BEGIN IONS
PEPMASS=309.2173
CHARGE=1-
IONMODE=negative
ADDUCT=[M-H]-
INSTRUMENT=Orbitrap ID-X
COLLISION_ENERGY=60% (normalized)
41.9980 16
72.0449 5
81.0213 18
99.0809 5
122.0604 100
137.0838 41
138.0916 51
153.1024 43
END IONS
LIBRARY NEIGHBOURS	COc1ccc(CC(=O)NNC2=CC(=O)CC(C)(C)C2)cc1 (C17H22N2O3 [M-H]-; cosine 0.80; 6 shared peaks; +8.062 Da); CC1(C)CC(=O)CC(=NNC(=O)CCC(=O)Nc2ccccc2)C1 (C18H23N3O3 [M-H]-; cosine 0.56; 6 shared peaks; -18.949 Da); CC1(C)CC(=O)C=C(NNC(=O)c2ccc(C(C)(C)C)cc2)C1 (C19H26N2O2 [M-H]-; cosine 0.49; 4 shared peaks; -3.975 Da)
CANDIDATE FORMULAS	C11H31N6O2P (-0.1 ppm), C10H27FN8O2 (+1.5 ppm), C15H32F2N2S (-2.7 ppm), C17H30N2O3 (-3.4 ppm), C15H29F3N2O (+4.4 ppm); 7 CHNOPSFCl formulas within 5 ppm
FORMULA	C17H30N2O3
PRECURSOR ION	C17H29N2O3-
FRAGMENTS	153.1024 C8H13N2O-, 138.0916 C8H12NO-, 122.0604 C7H8NO-
DIAGNOSTIC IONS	41.9980 = cyanate
NAME	N'-(5,5-dimethyl-3-oxocyclohex-1-en-1-yl)-4-hydroxynonanehydrazide
SMILES	CCCCCC(O)CCC(=O)NNC1=CC(=O)CC(C)(C)C1
